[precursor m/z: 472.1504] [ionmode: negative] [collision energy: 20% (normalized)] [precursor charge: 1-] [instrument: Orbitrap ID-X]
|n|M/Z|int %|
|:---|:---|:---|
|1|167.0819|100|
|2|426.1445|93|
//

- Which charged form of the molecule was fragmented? [M+HCOO]-
- Monoisotopic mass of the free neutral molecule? 427.1519
- Which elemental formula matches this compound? C20H21F4N3O3
- SMILES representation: O=C(NCC1(c2cc(F)cc(C(F)(F)F)c2)CC1)Nc1cc(C2CCOCC2)on1
